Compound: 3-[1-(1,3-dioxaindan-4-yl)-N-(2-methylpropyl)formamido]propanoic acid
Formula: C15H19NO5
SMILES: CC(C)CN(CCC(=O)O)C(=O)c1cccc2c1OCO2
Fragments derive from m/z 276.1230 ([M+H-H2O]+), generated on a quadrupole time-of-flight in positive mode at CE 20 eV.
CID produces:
(234.1145, 13.2%) (155.0749, 2.4%) (155.0724, 4.0%) (149.0238, 100.0%) (135.0444, 11.2%)
